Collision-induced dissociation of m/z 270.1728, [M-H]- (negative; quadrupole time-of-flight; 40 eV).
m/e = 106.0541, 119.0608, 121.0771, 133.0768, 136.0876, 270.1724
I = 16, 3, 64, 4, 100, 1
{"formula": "C15H21N5", "smiles": "CC(C)c1nccc(N2CCC(c3ncc[nH]3)CC2)n1"}
